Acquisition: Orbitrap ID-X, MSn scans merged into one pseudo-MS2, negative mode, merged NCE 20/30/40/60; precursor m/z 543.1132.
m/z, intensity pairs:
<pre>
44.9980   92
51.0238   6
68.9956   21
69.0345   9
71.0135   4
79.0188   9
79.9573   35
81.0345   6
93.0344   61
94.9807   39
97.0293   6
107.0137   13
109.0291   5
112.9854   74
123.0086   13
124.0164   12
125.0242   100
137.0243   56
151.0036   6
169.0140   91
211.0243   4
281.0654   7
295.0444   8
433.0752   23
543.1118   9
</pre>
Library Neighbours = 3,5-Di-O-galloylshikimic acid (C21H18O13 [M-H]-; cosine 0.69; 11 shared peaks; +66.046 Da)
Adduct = [M-H]-
Candidate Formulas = C20H20ClF3N8O5 (+1.4 ppm), C26H24O13 (-2.2 ppm), C19H32ClF3O8S2 (+4.7 ppm); 353 CHNOPSFCl formulas within 5 ppm
Formula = C26H24O13
Diagnostic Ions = 169.0140 = gallate
Smiles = O=C(OCC1OC(Oc2ccc(O)cc2)C(OC(=O)c2cc(O)c(O)c(O)c2)C(O)C1O)c1ccc(O)cc1
Name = hyemaloside B
